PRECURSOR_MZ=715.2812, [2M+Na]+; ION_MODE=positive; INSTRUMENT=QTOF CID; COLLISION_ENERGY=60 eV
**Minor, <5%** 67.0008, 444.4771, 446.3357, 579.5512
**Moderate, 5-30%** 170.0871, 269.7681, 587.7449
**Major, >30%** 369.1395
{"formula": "C17H22N4O2S"}
